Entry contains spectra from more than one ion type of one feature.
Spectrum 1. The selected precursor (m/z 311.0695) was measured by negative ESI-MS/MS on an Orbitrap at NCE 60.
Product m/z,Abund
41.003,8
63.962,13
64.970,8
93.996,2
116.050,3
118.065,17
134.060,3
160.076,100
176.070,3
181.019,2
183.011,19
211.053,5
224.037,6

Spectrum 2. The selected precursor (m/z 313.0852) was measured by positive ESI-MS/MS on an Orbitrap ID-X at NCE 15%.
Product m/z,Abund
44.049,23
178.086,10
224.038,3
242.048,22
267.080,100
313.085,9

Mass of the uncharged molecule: 312.0768 from 311.0695 as [M-H]-, 312.0779 from 313.0852 as [M+H]+.
1. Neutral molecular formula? C13H16N2O5S
2. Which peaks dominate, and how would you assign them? from the [M+H]+ precursor, 267.080 C12H15N2O3S+; 242.048 C10H12NO4S+; 224.038 C10H10NO3S+; 44.049 C2H6N+
3. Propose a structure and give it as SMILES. CC(=O)N1CCc2ccc(S(=O)(=O)N(C)CC(=O)O)cc21
